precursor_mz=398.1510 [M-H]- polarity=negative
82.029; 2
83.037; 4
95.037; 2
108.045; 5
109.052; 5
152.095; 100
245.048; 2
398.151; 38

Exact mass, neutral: 399.1574
Anyone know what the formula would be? C19H22ClN7O
Parent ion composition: C19H21ClN7O-
Which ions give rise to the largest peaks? 152.095 C6H10N5-, 109.052 C4H5N4-, 108.045 C6H6NO-
Structure, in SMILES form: Cc1nn(-c2ccc(Cl)cc2)c(C)c1CC(=O)N1CCN(c2nc[nH]n2)CC1
MS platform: Bruker timsTOF Pro 2
Collision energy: stepped 20/40/60 eV
CCS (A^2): 192.3
